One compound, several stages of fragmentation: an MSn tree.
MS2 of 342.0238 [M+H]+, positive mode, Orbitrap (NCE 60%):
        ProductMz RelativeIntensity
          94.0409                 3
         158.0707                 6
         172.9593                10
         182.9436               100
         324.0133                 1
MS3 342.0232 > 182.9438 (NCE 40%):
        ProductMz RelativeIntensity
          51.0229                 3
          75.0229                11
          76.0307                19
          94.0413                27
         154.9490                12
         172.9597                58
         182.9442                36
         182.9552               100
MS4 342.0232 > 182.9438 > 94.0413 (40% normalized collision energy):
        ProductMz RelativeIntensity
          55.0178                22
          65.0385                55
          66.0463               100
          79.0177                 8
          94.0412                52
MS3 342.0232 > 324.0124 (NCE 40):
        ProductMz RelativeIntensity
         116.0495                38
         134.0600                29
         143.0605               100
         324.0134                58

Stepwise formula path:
C16H13BrN3O+ -(C9H9N3)-> C7H4BrO+
C16H13BrN3O+ -(H2O)-> C16H11BrN3+
- what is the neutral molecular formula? C16H12BrN3O
- SMILES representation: c1cc(Br)ccc1C(=O)Nc1ccc(-c2ccn[nH]2)cc1
